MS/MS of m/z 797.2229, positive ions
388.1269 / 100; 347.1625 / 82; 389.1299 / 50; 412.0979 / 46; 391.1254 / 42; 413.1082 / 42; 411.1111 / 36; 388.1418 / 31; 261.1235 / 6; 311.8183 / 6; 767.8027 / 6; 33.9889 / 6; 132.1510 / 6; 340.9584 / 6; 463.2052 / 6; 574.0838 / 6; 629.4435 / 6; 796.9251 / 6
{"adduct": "[2M+Na]+", "neutral_mass": "387.1150", "formula": "C20H19ClFN3O2", "smiles": "Cn1c(=O)n(CC(=O)N(Cc2c(F)cccc2Cl)C2CC2)c2ccccc21", "instrument": "Bruker timsTOF Pro 2", "collision_energy": "20/40/60 eV combined", "ccs": "256.2"}
